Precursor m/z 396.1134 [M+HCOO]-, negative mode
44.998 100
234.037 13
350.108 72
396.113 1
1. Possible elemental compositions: C18H17N5OS (-0.5 ppm), C16H19FN3O3P (+1.1 ppm), C15H18FN5O2S (-3.8 ppm); 35 CHNOPSFCl formulas within 5 ppm
2. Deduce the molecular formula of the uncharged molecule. C15H18FN5O2S
3. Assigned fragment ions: 350.108 C15H17FN5O2S-
4. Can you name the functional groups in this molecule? amide; methoxy; aniline nitrogen; thioether; benzene ring; aryl fluoride
5. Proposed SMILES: COCCNC(=O)CSc1nnc2n1CCN2c1ccc(F)cc1
6. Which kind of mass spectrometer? Orbitrap ID-X
7. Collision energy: NCE 15%
